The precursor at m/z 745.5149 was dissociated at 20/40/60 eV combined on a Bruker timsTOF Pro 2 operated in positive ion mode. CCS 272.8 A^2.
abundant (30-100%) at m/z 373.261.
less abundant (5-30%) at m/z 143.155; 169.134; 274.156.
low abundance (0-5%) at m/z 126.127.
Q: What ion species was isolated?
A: [2M+H]+
Q: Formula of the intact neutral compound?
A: C21H32N4O2
Q: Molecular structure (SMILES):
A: CC1CCN(CCNC(=O)NCc2cccc(C(=O)N3CCCC3)c2)CC1
Q: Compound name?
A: 3-[2-(4-methylpiperidin-1-yl)ethyl]-1-{[3-(pyrrolidine-1-carbonyl)phenyl]methyl}urea
